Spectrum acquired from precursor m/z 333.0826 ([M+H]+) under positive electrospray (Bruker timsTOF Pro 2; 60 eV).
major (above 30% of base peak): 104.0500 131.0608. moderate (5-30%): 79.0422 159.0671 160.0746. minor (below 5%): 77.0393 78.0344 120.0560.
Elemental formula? C15H13FN4O2S
Formula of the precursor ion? C15H14FN4O2S+
Identify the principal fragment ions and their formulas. 159.0671 C8H7N4+; 78.0344 C5H4N+
List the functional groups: sulfonamide; benzene ring; pyridine; pyrazole; aryl fluoride
Proposed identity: 5-fluoro-2-methyl-N-[3-(pyridin-3-yl)-1H-pyrazol-5-yl]benzene-1-sulfonamide
Putative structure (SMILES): c1c(F)ccc(C)c1S(=O)(=O)Nc1cc(-c2cccnc2)n[nH]1
